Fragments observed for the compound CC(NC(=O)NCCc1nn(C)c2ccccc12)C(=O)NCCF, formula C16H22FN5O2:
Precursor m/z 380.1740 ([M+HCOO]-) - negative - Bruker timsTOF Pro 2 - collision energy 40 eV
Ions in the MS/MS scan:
133.0777 100 C5H10FN2O-
113.0715 91 C5H9N2O-
156.0767 87 C6H10N3O2-
271.1195 54 C14H15N4O2-
126.0669 37 C5H8N3O-
113.0353 33 C4H5N2O2-
154.0623 11 C6H8N3O2-
139.0516 11 C6H7N2O2-
138.0665 9 C6H8N3O-
271.1296 8
112.0503 6 C4H6N3O-
109.0413 4
86.0603 3 C4H8NO-
Ion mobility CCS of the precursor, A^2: 190.3
